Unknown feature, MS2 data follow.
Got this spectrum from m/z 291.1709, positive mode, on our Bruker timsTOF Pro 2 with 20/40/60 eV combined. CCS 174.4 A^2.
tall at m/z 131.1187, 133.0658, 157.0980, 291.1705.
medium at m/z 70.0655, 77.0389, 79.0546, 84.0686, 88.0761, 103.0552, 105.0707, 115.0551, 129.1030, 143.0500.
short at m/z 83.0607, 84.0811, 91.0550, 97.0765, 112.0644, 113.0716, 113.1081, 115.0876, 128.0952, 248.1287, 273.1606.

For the [M+H]+ case the neutral comes to 291.1709 - 1.0073 = 290.1636 Da.
For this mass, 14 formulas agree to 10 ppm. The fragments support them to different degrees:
C16H22N2O3 +2.0 ppm, 100%
C10H23N6O2P +5.6 ppm, 80%
C9H19FN8O2 +7.3 ppm, 82%
C16H22N2O3 (+2.0 ppm, RDBE 7) gives the best fit to the product ions.
The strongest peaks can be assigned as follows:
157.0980 C7H13N2O2+, loss of C9H10O
133.0658 C9H9O+, loss of C7H14N2O2
131.1187 C6H15N2O+, loss of C10H8O2
129.1030 C6H13N2O+, loss of C10H10O2
115.0551 C9H7+, loss of C7H16N2O3
105.0707 C8H9+, loss of C8H14N2O3
88.0761 C4H10NO+, loss of C12H13NO2
Hence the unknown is C1(O)(C(=O)N2CCN(CCO)CC2)Cc2ccccc2C1, corresponding to C16H22N2O3.
